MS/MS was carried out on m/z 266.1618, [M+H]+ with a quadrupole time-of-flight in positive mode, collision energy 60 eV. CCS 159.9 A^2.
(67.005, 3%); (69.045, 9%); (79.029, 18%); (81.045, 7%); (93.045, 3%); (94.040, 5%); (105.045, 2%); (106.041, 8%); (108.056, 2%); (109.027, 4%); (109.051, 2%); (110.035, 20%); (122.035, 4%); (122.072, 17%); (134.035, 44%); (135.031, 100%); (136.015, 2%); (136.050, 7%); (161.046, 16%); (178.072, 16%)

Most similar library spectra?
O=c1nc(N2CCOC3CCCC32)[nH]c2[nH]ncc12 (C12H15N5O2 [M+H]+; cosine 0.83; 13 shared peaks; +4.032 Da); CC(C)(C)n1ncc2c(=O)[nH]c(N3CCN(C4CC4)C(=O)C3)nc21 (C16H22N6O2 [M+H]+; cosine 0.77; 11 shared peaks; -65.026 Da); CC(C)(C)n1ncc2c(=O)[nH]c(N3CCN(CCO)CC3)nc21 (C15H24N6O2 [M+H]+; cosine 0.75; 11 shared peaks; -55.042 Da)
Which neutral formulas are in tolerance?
C12H19N5O2 (+2.4 ppm), C12H27NOS2 (+4.2 ppm), C11H23NO6 (+7.5 ppm); 7 CHNOPSFCl formulas within 10 ppm
Write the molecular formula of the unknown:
C12H19N5O2
Annotated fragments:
178.072 C7H8N5O+, 161.046 C7H5N4O+, 135.031 C5H3N4O+
Which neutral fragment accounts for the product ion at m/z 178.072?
C5H12O
Which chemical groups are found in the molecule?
methoxy, pyrazole, pyrimidine
2D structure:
COCCN(CC(C)C)c1nc(=O)c2cn[nH]c2[nH]1
What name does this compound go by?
6-[(2-methoxyethyl)(2-methylpropyl)amino]-1H,4H,7H-pyrazolo[3,4-d]pyrimidin-4-one
